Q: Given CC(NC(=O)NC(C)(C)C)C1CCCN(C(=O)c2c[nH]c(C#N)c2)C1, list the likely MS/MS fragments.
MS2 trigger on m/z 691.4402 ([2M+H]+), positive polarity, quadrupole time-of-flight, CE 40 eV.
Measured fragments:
74.0966;44  230.1286;205  247.1554;999
273.1337;415  346.2244;120
CCS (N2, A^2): 268.7
